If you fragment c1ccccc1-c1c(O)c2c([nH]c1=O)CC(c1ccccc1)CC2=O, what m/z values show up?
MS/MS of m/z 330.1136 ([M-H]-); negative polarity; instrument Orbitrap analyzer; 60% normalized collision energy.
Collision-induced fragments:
Intense (above 30% of base peak): 117.034 116.050
Moderate (5-30%): 330.111 [C21H16NO3-] 286.122 [C20H16NO-] 244.111 242.096 [C18H12N-] 166.065 [C12H8N-] 115.054 [C9H7-]
